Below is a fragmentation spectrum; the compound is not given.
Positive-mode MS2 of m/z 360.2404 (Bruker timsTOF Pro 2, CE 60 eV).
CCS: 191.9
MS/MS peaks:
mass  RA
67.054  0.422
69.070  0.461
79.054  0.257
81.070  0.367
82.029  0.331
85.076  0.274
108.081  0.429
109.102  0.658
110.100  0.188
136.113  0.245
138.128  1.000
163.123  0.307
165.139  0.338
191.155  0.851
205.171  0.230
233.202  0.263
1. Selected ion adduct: [M+H]+
2. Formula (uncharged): C19H29N5O2
3. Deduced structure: CC1CC(C(=O)N2CCC3(CCC3)C(CNC(=O)c3cn(C)nn3)C2)C1
